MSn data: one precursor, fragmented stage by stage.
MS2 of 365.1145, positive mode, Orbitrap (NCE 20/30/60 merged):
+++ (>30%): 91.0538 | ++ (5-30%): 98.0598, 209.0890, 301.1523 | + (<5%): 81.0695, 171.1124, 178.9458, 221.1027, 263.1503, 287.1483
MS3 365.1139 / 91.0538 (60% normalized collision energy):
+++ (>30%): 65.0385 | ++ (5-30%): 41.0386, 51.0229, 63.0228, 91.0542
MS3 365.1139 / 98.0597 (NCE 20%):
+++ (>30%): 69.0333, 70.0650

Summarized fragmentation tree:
C15H20F3N2O3S+, minus C8H13F3N2O3S gives C7H7+
C15H20F3N2O3S+, minus C10H12F3NO2S gives C5H8NO+
Q: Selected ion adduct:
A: [M+H]+
Q: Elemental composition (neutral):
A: C15H19F3N2O3S
Q: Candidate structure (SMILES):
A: O=C(CCC(F)(F)F)N1CCN(S(=O)(=O)Cc2ccccc2)CC1
